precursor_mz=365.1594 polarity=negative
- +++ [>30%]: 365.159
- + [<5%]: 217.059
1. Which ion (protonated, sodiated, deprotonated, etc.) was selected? [M-H]-
2. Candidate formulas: C18H21F3N4O (-0.2 ppm), C21H20F2N4 (+2.9 ppm), C15H31ClN4S2 (-3.3 ppm), C17H25F3O5 (+3.5 ppm), C13H24F2N6O2S (+4.7 ppm); 32 CHNOPSFCl formulas within 5 ppm
3. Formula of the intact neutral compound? C18H21F3N4O
4. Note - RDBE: 9
5. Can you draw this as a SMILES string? Cn1nccc1C1CCCN(CC(=O)Nc2cccc(C(F)(F)F)c2)C1
6. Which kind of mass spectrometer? Orbitrap ID-X
7. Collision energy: NCE 20%
